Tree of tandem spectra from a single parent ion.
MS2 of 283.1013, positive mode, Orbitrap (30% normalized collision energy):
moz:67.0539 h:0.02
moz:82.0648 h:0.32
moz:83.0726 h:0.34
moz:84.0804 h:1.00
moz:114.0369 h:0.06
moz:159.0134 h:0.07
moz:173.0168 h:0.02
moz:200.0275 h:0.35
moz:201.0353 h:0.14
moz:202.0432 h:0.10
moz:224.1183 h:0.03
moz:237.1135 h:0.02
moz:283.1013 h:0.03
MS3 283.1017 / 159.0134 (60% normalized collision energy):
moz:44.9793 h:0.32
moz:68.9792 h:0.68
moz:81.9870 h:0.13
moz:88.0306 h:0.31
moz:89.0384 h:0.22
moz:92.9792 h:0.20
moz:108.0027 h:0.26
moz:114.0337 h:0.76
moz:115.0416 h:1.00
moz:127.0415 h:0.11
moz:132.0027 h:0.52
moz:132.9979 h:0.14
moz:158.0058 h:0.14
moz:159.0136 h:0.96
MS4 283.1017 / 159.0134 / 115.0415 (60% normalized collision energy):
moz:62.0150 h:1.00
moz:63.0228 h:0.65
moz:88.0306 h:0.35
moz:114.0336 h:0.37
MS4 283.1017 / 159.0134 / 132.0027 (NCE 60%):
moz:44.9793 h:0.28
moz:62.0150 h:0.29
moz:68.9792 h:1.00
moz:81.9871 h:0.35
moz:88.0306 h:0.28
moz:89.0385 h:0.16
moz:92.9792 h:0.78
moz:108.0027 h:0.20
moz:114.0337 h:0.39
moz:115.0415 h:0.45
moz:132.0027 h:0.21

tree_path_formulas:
C15H15N4S+, minus C6H10N3 gives C9H5NS+, minus CS gives C8H5N+
C15H15N4S+, minus C6H10N3 gives C9H5NS+, minus CHN gives C8H4S+
What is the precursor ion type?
[M+H]+
Neutral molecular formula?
C15H14N4S
Name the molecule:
Remodelin
Deduced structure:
N#Cc1ccc(-c2csc(NN=C3CCCC3)n2)cc1
